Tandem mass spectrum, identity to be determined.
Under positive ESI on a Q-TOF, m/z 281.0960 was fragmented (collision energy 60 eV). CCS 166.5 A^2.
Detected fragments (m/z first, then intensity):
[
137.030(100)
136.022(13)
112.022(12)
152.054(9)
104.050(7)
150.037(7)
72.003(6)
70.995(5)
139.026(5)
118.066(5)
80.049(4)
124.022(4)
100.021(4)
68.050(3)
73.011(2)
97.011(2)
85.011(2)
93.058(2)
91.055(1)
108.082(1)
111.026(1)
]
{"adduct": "[M+H]+", "formula": "C13H16N2O3S", "smiles": "c1sc(C2(NC(=O)C3CC3C(=O)O)CCC2)nc1C"}
